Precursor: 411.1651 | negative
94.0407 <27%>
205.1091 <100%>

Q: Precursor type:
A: [M-H]-
Q: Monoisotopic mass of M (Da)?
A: 412.1722
Q: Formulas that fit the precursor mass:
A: C19H23F3N4O3 (+0.4 ppm), C16H32N2O6S2 (+5.3 ppm), C21H30ClFN2OS (-6.7 ppm); 137 CHNOPSFCl formulas within 10 ppm
Q: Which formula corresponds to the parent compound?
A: C19H23F3N4O3
Q: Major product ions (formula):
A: 205.1091 C10H13N4O-
Q: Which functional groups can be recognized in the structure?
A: amide; methoxy; tertiary amine; benzene ring; piperidine; trifluoromethyl
Q: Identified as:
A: 2-{4-methoxy-4-[3-(2,2,2-trifluoroethyl)-1,2,4-oxadiazol-5-yl]piperidin-1-yl}-N-(3-methylphenyl)acetamide
Q: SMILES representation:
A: COC1(c2nc(CC(F)(F)F)no2)CCN(CC(=O)Nc2cccc(C)c2)CC1
Q: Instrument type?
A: Bruker timsTOF Pro 2
Q: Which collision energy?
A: 40 eV
Q: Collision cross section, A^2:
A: 208.7
